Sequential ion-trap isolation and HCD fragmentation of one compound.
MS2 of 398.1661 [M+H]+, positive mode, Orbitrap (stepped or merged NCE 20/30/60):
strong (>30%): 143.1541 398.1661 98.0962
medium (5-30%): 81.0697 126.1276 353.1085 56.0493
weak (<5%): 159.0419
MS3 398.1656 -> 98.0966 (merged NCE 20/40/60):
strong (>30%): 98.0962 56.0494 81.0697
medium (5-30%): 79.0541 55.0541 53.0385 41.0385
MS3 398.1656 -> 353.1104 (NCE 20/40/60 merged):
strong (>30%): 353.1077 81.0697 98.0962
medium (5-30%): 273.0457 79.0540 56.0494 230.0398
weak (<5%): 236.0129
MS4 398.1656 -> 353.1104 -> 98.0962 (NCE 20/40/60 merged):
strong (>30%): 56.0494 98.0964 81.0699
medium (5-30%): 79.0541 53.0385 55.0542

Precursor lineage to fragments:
C17H22F6N3O+ -(C11H10F6N2O)-> C6H12N+
C17H22F6N3O+ -(C2H7N)-> C15H15F6N2O+ -(C9H3F6NO)-> C6H12N+
formula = C17H21F6N3O
smiles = CN(C)C1CCCCC1NC(=O)Nc1cc(C(F)(F)F)cc(C(F)(F)F)c1
